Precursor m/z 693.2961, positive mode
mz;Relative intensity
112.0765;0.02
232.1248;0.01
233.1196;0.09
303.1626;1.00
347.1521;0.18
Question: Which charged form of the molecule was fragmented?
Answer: [2M+H]+
Question: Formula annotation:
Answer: C17H19FN4O3
Question: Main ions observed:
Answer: 233.1196 C12H14FN4+
Question: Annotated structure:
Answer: CC(C)(C(=O)O)C(=O)N1CCn2c(Cc3ccccc3F)nnc2C1
Question: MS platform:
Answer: Bruker timsTOF Pro 2
Question: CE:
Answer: 60 eV
Question: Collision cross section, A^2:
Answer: 250.6
